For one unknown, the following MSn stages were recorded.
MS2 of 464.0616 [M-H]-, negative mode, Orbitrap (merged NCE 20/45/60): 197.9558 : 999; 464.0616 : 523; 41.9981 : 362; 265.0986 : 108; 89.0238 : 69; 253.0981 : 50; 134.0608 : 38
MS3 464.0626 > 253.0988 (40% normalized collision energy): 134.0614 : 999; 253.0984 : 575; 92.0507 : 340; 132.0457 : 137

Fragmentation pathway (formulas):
C23H19BrN3O3- -(C8H6BrNO)-> C15H13N2O2-
Candidate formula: C23H20BrN3O3. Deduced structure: O=C(NCc1ccc(NC(=O)c2cc3c([nH]c2=O)CCC3)cc1)c1ccc(Br)cc1.
